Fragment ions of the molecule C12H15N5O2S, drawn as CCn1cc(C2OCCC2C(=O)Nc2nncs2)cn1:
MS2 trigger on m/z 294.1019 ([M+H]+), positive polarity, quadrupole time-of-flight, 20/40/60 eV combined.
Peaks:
69.0086 [6]  81.0449 [8][C4H5N2+]  85.9695 [6]  97.0766 [8][C5H9N2+]  102.0130 [16][C2H4N3S+]  109.0768 [13][C6H9N2+]  119.0608 [8][C7H7N2+]  127.9922 [100][C3H2N3OS+]  147.0929 [7][C9H11N2+]  149.1074 [6][C9H13N2+]  167.1185 [49][C9H15N2O+]  193.0980 [55][C10H13N2O2+]
Collision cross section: 170.0
